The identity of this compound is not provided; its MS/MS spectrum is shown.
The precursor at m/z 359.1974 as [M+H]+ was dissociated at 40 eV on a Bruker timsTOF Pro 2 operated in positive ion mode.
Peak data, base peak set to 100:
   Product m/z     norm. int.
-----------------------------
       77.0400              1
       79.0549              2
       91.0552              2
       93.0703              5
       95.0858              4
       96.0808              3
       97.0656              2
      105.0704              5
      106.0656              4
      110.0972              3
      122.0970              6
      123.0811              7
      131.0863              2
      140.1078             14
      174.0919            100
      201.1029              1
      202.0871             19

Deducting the [M+H]+ adduct from the precursor gives 359.1974 - 1.0073 = 358.1901 Da.
Considering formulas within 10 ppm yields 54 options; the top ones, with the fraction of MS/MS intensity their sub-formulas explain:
C13H26N8O2S +0.5 ppm, 86%
C20H26N2O4 +2.4 ppm, 97%
C18H23FN6O -4.5 ppm, 87%
C14H27N6O3P +5.3 ppm, 87%
C20H26N2O4 explains the most fragment signal, so it is taken as the formula (+2.4 ppm, 9 rings plus double bonds).
Candidate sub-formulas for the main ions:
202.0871 C12H12NO2+, loss of C8H15NO2
174.0919 C11H12NO+, loss of C9H15NO3
140.1078 C8H14NO+, loss of C12H13NO3
123.0811 C8H11O+, loss of C12H16N2O3
122.0970 C8H12N+, loss of C12H15NO4
These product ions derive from O=C(Cc1ccc(N2CCCC2=O)cc1)NC1CC(O)C12CCOCC2, molecular formula C20H26N2O4.
